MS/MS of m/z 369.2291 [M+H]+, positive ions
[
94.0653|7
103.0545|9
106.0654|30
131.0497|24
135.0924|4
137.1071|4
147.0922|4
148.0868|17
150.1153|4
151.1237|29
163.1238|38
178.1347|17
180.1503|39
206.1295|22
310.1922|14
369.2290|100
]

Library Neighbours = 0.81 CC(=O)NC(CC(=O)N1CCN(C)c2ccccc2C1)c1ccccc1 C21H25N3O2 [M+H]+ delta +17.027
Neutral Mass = 368.2212
Candidate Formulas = C21H28N4O2 (+1.6 ppm), C20H33ClN2O2 (-3.3 ppm), C9H25F5N10 (+9.3 ppm); 41 CHNOPSFCl formulas within 10 ppm
Formula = C21H28N4O2
Precursor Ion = C21H29N4O2+
Fragments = 206.1295 C11H16N3O+; 180.1503 C10H18N3+; 178.1347 C10H16N3+; 163.1238 C10H15N2+; 151.1237 C9H15N2+; 148.0868 C8H10N3+; 131.0497 C9H7O+; 106.0654 C7H8N+
Groups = amide, benzene ring, imidazole
Smiles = c12c(nc(C(C)C)n1C)CN(C(=O)CC(NC(C)=O)c1ccccc1)CC2
Instrument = Bruker timsTOF Pro 2
Collision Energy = 20/40/60 eV combined
Ccs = 186.6
